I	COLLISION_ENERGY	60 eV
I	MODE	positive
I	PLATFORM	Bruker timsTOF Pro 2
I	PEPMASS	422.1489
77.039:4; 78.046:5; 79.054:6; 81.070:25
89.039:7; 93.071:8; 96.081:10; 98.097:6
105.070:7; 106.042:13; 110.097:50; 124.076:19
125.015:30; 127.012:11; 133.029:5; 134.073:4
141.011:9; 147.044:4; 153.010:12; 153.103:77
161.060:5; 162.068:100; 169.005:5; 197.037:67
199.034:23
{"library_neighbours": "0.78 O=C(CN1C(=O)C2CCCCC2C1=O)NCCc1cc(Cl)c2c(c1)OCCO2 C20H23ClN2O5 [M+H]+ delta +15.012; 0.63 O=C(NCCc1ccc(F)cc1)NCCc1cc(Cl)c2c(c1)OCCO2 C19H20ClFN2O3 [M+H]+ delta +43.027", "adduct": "[M+H]+", "formula": "C20H24ClN3O5", "fragments": "197.037 C10H10ClO2+, 153.103 C8H13N2O+, 110.097 C7H12N+", "diagnostic_ions": "125.015 = chlorobenzyl", "smiles": "O=C(CN1C(=O)NC2(CCCCC2)C1=O)NCCc1cc(Cl)c2c(c1)OCCO2"}
